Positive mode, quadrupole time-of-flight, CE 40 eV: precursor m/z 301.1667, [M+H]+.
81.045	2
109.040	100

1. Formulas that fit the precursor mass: C9H20N10S (+0.4 ppm), C8H22ClFN8O (+1.7 ppm), C16H20N4O2 (+2.7 ppm), C8H25ClN8S (-5.7 ppm), C9H17FN10O (+7.8 ppm); 25 CHNOPSFCl formulas within 10 ppm
2. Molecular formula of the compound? C16H20N4O2
3. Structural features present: amide; tertiary amine; benzene ring; imidazole
4. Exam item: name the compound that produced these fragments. dimethyl({[4-(1-methyl-1H-imidazole-4-carbonyl)-3,4-dihydro-2H-1,4-benzoxazin-2-yl]methyl})amine
5. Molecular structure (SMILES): CN(C)CC1CN(C(=O)c2cn(C)cn2)c2ccccc2O1
